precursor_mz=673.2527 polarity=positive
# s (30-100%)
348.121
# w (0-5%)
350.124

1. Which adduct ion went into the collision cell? [2M+Na]+
2. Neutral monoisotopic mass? 325.1314
3. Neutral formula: C19H19NO4
4. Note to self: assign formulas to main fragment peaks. 348.121 C19H19NNaO4+
5. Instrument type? Bruker timsTOF Pro 2
6. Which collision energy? 40 eV
7. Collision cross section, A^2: 260.3
